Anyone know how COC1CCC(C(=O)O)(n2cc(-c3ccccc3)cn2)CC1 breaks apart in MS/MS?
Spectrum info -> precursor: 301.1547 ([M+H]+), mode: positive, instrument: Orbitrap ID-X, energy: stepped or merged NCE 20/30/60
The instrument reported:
[69.070 0.045]
[79.054 1.000]
[81.070 0.136]
[91.054 0.084]
[95.049 0.145]
[97.065 0.160]
[107.049 0.110]
[111.080 0.122]
[118.065 0.330]
[125.059 0.465]
[145.076 0.995]
[157.085 0.094]
[223.123 0.484]
[255.149 0.256]
[269.128 0.788]
[301.155 0.274]
